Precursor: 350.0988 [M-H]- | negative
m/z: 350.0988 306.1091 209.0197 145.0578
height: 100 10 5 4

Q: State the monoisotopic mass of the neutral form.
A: 351.1064
Q: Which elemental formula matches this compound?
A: C13H19F2N3O4S
Q: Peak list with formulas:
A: 306.1091 C12H18F2N3O2S-, 209.0197 C6H7F2N2O2S-, 145.0578 C6H7F2N2-
Q: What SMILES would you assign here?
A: C1CCN(S(=O)(=O)c2c(C(F)F)c(C)nn2C)CC1CC(=O)O
Q: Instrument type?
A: Orbitrap ID-X
Q: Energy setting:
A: NCE 20%
